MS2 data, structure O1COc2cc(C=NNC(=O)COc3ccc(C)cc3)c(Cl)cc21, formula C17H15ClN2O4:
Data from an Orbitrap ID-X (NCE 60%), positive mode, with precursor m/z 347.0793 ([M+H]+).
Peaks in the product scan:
medium, 5–30 %	209.0001
strong, > 30 %	91.0538 [C7H7+] 93.0695 [C7H9+] 121.0644 [C8H9O+] 163.0500 [C8H7N2O2+] 169.0049 182.0002 [C8H5ClNO2+] 183.0080
